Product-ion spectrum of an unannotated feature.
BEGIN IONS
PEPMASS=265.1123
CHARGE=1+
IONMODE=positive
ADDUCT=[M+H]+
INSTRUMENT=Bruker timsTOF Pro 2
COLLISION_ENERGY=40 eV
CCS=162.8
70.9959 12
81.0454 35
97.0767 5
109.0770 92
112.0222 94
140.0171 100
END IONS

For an [M+H]+ ion, the uncharged species has mass 265.1123 - 1.0073 = 264.1050 Da.
19 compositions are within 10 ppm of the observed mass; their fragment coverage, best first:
C12H16N4OS +2.0 ppm, 100%
C9H17FN4O2S -2.3 ppm, 100%
C7H11F3N8 -3.2 ppm, 100%
C10H21N2O2PS -4.2 ppm, 100%
C9H14F2N4O3 +6.2 ppm, 100%
Explained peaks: C12H16N4OS ties C7H11F3N8. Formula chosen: C12H16N4OS (+2.0 ppm, RDBE 7).
Working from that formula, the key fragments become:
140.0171 C6H6NOS+, loss of C6H11N3
112.0222 C5H6NS+, loss of C7H11N3O
109.0770 C6H9N2+, loss of C6H8N2OS
97.0767 C5H9N2+, loss of C7H8N2OS
81.0454 C4H5N2+, loss of C8H12N2OS
Fragmentation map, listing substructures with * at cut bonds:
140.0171 *C(=O)c1sc(C)nc1C
112.0222 *c1sc(C)nc1C
109.0770 *Cc1nccn1CC
97.0767 *c1nccn1CC
In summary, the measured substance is CCn1ccnc1CNC(=O)c1sc(C)nc1C, of composition C12H16N4OS.
